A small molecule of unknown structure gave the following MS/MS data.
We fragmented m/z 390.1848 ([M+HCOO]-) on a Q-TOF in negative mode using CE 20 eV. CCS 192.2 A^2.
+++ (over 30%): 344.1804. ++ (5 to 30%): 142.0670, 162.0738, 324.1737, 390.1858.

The [M+HCOO]- assignment implies a neutral mass of 390.1848 - 44.9982 = 345.1866 Da.
Formula: C16H25F2N3O3, +0.6 ppm, RDBE 5 (one of 39 candidates at 10 ppm).
Here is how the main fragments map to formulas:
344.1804 C16H24F2N3O3-, loss of formic acid from the adduct (CH2O2)
162.0738 C7H10F2NO-, loss of C10H16N2O4
142.0670 C7H9FNO-, loss of C10H17FN2O4
Substructures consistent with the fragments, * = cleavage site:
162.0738 *NC(=O)C1CCC(F)(F)CC1
The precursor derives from N-[3-(4-acetylpiperazin-1-yl)-3-oxopropyl]-4,4-difluorocyclohexane-1-carboxamide (C16H25F2N3O3), SMILES N(CCC(=O)N1CCN(C(C)=O)CC1)C(=O)C1CCC(F)(F)CC1.
